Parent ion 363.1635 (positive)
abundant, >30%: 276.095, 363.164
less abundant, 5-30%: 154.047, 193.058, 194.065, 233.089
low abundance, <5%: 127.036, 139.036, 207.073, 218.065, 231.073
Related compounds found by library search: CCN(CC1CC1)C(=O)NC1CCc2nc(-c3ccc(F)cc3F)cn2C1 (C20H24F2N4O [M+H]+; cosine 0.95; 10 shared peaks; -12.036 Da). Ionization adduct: [M+H]+. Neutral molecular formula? C18H20F2N4O2. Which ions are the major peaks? 276.095 C14H12F2N3O+; 233.089 C13H11F2N2+; 194.065 C10H8F2N2+. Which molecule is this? N-[2-(2,4-difluorophenyl)-5H,6H,7H,8H-imidazo[1,2-a]pyridin-6-yl]morpholine-4-carboxamide. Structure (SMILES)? O=C(NC1CCc2nc(-c3ccc(F)cc3F)cn2C1)N1CCOCC1. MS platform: Bruker timsTOF Pro 2. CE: stepped 20/40/60 eV. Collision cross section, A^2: 188.2.
